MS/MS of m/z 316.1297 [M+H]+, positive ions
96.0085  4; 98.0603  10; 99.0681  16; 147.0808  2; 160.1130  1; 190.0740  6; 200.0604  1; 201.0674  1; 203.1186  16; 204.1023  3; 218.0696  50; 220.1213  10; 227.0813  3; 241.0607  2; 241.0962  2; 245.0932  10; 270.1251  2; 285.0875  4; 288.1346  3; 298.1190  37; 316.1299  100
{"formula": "C16H17N3O4", "fragments": "298.1190 C16H16N3O3+, 203.1186 C12H15N2O+, 99.0681 C5H9NO+", "name": "N-{2-methyl-4-[(1-methyl-2-oxopyrrolidin-3-yl)oxy]phenyl}-1,3-oxazole-4-carboxamide", "smiles": "Cc1cc(OC2CCN(C)C2=O)ccc1NC(=O)c1cocn1", "instrument": "Bruker timsTOF Pro 2", "collision_energy": "20 eV", "ccs": "167.4"}
